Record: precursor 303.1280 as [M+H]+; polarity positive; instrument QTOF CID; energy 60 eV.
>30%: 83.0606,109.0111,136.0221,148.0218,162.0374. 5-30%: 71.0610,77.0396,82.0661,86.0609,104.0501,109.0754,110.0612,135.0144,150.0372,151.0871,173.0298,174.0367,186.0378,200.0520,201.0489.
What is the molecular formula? C15H18N4OS
Note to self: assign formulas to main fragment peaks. 174.0367 C10H8NS+, 173.0298 C10H7NS+, 162.0374 C9H8NS+, 148.0218 C8H6NS+, 136.0221 C7H6NS+, 86.0609 C4H8NO+, 83.0606 C4H7N2+, 71.0610 C3H7N2+
Predicted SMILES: n1c(CN2CCNC(=O)CC23CNC3)sc2ccccc12
Compound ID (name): 5-[(1,3-benzothiazol-2-yl)methyl]-2,5,8-triazaspiro[3.6]decan-9-one
